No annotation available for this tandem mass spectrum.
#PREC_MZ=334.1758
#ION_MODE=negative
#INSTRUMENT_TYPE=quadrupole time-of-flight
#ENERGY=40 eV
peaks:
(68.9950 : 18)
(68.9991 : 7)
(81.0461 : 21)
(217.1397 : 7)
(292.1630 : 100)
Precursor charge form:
[M-H]-
Which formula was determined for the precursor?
C15H23F3N3O2-
Assign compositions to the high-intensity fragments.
292.1630 C13H21F3N3O-, 81.0461 C4H5N2-, 68.9950 CF3-
Which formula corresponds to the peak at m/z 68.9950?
CF3-
Which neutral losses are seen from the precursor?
C2H2O (ketene) to 292.1630
What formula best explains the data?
C15H24F3N3O2
Unsaturation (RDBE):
4
Which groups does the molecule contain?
amide, tertiary amine, pyrrolidine, trifluoromethyl
Deduced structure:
CC(=O)N1CCCC1C1CCCN1C(C)C(=O)NCC(F)(F)F
